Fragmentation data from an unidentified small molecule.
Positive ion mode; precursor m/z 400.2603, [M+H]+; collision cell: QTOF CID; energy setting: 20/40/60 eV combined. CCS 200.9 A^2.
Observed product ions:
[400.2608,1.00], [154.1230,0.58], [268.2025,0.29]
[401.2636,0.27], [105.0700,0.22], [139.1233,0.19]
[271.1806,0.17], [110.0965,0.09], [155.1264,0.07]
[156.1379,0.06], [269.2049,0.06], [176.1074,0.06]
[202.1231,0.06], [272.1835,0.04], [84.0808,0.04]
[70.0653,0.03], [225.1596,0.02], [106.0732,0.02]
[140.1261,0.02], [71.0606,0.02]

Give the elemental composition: C23H33N3O3. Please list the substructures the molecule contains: amide, lactam, tertiary amine, benzene ring, piperazine. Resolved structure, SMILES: Cc1ccc(CC(=O)N2CCN(C3CCCN(C4CCOCC4)C3=O)CC2)cc1.
